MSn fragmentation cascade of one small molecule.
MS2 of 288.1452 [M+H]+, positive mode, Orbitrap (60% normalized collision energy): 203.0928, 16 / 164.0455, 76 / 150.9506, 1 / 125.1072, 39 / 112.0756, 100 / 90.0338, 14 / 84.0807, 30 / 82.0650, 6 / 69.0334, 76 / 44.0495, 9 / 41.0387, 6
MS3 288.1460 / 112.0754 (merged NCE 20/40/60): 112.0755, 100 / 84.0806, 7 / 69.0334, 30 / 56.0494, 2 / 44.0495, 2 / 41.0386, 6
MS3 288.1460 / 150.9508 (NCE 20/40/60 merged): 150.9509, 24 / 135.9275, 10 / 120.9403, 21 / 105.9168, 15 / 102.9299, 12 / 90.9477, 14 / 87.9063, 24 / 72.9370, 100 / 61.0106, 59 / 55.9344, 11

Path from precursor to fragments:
C14H18N5O2+, minus C8H8N4O gives C6H10NO+
- what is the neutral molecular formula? C14H17N5O2
- Candidate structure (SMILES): CN(CCN1CCCC1=O)C(=O)c1cccc2ncnn12
